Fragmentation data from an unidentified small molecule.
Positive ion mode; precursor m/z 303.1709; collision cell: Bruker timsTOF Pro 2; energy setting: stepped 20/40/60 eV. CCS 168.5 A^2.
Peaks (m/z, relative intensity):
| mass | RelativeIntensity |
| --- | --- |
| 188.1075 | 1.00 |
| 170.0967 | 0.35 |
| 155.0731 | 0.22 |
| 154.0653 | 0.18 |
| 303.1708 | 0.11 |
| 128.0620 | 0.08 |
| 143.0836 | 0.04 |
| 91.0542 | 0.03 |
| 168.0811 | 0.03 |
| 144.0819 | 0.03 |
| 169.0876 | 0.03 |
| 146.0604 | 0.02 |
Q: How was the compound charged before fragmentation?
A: [M+H]+
Q: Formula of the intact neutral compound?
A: C17H22N2O3
Q: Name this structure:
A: 1-[5-methyl-2-(pyrrolidin-1-yl)benzoyl]pyrrolidine-3-carboxylic acid
Q: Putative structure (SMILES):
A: Cc1ccc(N2CCCC2)c(C(=O)N2CCC(C(=O)O)C2)c1
